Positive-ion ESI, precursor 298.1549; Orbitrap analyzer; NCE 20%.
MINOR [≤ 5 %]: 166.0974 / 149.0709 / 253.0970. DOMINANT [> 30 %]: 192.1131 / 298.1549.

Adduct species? [M+H]+. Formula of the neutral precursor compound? C17H19N3O2. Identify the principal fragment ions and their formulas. 192.1131 C10H14N3O+, 166.0974 C8H12N3O+. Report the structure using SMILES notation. CN(C)C(=O)c1ccc(N2CCOc3ccccc3C2)nc1.
